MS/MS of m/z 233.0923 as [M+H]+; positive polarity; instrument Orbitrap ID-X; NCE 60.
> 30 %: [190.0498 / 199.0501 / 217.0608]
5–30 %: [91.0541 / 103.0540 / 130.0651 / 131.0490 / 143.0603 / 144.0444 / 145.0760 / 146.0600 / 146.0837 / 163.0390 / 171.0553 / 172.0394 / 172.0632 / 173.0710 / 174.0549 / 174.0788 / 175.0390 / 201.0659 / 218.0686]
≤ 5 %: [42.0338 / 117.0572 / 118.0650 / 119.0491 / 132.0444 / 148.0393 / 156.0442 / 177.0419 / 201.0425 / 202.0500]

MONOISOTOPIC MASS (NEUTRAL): 232.0848. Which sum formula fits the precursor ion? C12H13N2O3+. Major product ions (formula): 217.0608 C11H9N2O3+, 201.0659 C11H9N2O2+, 199.0501 C11H7N2O2+, 173.0710 C10H9N2O+, 172.0394 C10H6NO2+, 171.0553 C10H7N2O+, 145.0760 C9H9N2+, 91.0541 C7H7+. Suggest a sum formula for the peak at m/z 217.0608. C11H9N2O3+. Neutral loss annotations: CH4O (methanol) to 201.0659. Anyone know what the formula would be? C12H12N2O3. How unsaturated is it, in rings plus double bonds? 8. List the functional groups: carboxylic acid; methoxy; benzene ring; pyrazole. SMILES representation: COc1ccc(C(=O)O)cc1-c1ccnn1C.
